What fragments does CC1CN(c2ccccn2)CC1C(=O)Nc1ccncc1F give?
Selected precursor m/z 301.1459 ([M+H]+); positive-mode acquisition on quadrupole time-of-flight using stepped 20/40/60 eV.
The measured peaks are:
• [78.0339, 17%] C5H4N+
• [107.0608, 15%] C6H7N2+
• [113.0514, 12%] C5H6FN2+
• [145.0772, 7%]
• [161.1079, 21%] C10H13N2+
• [171.0922, 26%] C11H11N2+
• [189.1031, 100%] C11H13N2O+
• [301.1469, 71%] C16H18FN4O+
CCS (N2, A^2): 173.2
